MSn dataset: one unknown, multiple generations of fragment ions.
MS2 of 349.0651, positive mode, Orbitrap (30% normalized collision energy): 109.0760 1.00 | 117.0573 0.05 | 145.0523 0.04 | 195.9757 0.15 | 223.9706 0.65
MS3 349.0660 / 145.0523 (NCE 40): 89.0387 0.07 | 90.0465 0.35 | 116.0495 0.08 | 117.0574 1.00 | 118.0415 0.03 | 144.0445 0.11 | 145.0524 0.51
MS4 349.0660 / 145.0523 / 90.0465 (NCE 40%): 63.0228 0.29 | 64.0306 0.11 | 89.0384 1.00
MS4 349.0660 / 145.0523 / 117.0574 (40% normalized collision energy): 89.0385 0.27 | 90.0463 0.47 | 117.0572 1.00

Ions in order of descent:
C15H18BrN4O+, minus C6H11BrN3 gives C9H7NO+, minus C2HNO gives C7H6+
C15H18BrN4O+, minus C6H11BrN3 gives C9H7NO+, minus CO gives C8H7N+
{"adduct": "[M+H]+", "formula": "C15H17BrN4O", "smiles": "Cn1cc(CCNC(=O)c2cc(Br)cnc2C2CC2)cn1", "name": "5-bromo-2-cyclopropyl-N-[2-(1-methyl-1H-pyrazol-4-yl)ethyl]pyridine-3-carboxamide"}
